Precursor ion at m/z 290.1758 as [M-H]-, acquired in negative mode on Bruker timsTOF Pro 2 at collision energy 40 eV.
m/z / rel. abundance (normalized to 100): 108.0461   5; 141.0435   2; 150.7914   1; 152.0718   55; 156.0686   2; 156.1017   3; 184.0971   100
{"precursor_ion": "C17H24NO3-", "formula": "C17H25NO3", "rdbe": "6", "groups": "amide; alcohol; methoxy; benzene ring", "smiles": "COC1(CNC(=O)C(C)(O)C(C)c2ccccc2)CCC1"}
